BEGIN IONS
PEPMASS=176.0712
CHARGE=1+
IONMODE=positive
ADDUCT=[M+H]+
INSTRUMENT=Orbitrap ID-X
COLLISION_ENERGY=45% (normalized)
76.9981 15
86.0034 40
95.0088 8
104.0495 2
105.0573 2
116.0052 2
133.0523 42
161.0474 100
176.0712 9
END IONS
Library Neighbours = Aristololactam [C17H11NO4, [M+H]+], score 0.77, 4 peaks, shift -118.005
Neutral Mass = 175.0633
Candidate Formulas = C7H10FNO3 (-3.1 ppm), C10H9NO2 (+3.4 ppm)
Formula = C10H9NO2
Fragments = 161.0474 C9H7NO2+; 133.0523 C8H7NO+
Groups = methoxy, benzene ring, pyridine
Smiles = COc1c[nH]c(=O)c2ccccc12
Name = 4-methoxy-2h-isoquinolin-1-one
